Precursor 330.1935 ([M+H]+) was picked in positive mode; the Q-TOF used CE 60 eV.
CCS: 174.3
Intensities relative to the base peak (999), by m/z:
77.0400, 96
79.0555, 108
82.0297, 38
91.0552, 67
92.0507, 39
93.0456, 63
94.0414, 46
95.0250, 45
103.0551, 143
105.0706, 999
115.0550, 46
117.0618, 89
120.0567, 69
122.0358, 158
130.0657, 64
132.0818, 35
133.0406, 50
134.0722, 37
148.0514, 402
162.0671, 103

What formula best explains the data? C17H23N5O2
What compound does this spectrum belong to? 6-{[(2-methoxy-2-phenylethyl)amino]methyl}-4H,5H,6H,7H-pyrazolo[1,5-a]pyrimidine-3-carboxamide
Output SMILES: c1ccccc1C(CNCC1CNc2c(C(N)=O)cnn2C1)OC
